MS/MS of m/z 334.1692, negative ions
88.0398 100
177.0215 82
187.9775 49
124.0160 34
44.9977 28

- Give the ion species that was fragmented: [M-H]-
- What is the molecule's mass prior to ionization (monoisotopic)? 335.1764
- Composition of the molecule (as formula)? C18H26ClN3O
- Unsaturation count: 7
- What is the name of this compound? Hydroxychloroquine
- What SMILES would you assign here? CCN(CCO)CCCC(C)Nc1ccnc2cc(Cl)ccc12
- Which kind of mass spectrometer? Orbitrap ID-X
- Energy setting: 60% (normalized)
